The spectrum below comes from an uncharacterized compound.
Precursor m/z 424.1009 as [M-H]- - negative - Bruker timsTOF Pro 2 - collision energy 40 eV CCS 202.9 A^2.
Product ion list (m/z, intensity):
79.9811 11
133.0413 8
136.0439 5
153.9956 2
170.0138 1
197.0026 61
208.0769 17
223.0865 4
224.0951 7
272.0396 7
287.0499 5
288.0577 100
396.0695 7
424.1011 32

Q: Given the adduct [M-H]-, what is the neutral mass? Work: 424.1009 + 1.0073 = 425.1082 Da.
222 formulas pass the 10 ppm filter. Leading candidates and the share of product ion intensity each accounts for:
C16H17F2N7O3S 0.0 ppm, 100%
C18H23N3O5S2 +0.6 ppm, 100%
C17H21FN5O3PS -1.2 ppm, 100%
C11H20F4N5O6P -1.3 ppm, 94%
Result: C18H23N3O5S2 (+0.6 ppm, RDBE 9). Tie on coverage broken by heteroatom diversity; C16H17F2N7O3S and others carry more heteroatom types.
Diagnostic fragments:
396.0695 C16H18N3O5S2-, loss of ethylene (C2H4)
287.0499 C14H11N2O3S-, loss of C4H11NO2S
272.0396 C14H10NO3S-, loss of C4H12N2O2S
208.0769 C14H10NO-, loss of C4H12N2O4S2
197.0026 C7H5N2O3S-, loss of C11H17NO2S
136.0439 C4H10NO2S-, loss of C14H12N2O3S
79.9811 H2NO2S-, loss of C18H20N2O3S
Matched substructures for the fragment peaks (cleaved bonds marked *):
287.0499 *c1cc(C(=O)Nc2cccc(S(N)(=O)=O)c2)ccc1C
208.0769 *c1cccc(NC(=O)c2ccc(C)c(*)c2)c1
197.0026 *C(=O)Nc1cccc(S(N)(=O)=O)c1
136.0439 *S(=O)(=O)N(CC)CC
This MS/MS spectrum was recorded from O=S(=O)(c1cc(C(=O)Nc2cccc(S(N)(=O)=O)c2)ccc1C)N(CC)CC, which has the formula C18H23N3O5S2.
